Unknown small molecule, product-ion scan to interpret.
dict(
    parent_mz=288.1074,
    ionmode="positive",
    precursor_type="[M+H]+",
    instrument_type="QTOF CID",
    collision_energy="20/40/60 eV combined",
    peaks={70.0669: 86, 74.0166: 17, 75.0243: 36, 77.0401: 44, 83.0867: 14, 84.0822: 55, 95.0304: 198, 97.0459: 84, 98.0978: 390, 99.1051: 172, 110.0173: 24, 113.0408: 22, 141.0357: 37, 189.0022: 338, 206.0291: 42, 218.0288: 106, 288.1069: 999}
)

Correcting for [M+H]+, the parent compound comes out at 288.1074 - 1.0073 = 287.1001 Da.
How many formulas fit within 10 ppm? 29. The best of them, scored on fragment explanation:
C13H16ClF2N3 +0.1 ppm, 99%
C10H19F2NO4S -0.6 ppm, 100%
C11H12F3N5O +2.5 ppm, 98%
C13H18FNO3S +3.4 ppm, 100%
Fragment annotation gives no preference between C13H18FNO3S and C10H19F2NO4S; C13H18FNO3S is the formula (+3.4 ppm, RDBE 5).
Interpreting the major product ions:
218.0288 C8H9FNO3S+, loss of C5H10
189.0022 C7H6FO3S+, loss of C6H13N
99.1051 C6H13N+, loss of C7H6FO3S
98.0978 C6H12N+, loss of C7H7FO3S
97.0459 C6H6F+, loss of C7H13NO3S
95.0304 C6H4F+, loss of C7H15NO3S
70.0669 C4H8N+, loss of C9H11FO3S
Q: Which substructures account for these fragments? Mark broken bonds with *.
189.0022 *S(=O)(=O)c1cc(F)ccc1OC
99.1051 *N1CCCCCC1
98.0978 *N1CCCCCC1
97.0459 *c1ccc(F)cc1*
Formula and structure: C13H18FNO3S; COc1ccc(F)cc1S(=O)(=O)N1CCCCCC1
